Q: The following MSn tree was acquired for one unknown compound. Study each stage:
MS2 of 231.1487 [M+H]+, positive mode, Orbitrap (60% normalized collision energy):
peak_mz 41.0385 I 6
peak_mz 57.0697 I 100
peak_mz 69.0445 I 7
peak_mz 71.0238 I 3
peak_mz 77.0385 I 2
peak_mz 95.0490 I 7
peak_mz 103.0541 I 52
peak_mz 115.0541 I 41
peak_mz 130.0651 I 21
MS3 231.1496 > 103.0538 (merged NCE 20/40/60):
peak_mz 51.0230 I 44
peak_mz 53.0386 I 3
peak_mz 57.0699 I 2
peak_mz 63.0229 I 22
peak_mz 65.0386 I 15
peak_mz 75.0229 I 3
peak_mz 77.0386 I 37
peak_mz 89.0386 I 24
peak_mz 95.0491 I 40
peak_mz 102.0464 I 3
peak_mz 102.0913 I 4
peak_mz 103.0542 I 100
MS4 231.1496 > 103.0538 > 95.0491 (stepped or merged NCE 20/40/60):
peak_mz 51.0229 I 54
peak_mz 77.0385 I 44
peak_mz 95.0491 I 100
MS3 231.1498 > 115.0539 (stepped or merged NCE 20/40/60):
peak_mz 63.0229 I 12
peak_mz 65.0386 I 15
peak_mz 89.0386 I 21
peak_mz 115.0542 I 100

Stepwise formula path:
C14H19N2O+ -(C6H12N2O)-> C8H7+
C14H19N2O+ -(C5H12N2O)-> C9H7+
formula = C14H18N2O
smiles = CC(C)(C)C(=O)N1N=CCC1c1ccccc1
